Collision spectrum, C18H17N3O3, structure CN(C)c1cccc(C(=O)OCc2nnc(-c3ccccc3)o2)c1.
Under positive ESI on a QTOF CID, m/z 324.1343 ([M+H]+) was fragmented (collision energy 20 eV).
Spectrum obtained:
peaks = [(103.055, 0.18, "C8H7+"), (105.034, 0.20, "C7H5O+"), (120.081, 0.10, "C8H10N+"), (148.076, 1.00, "C9H10NO+"), (159.056, 0.40, "C9H7N2O+"), (164.071, 0.07, "C9H10NO2+"), (165.079, 0.58, "C9H11NO2+"), (175.087, 0.05), (178.087, 0.03, "C10H12NO2+"), (206.082, 0.06), (278.129, 0.98, "C17H16N3O+"), (306.124, 0.07, "C18H16N3O2+"), (324.135, 0.18, "C18H18N3O3+")]
Ion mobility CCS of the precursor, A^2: 185.7
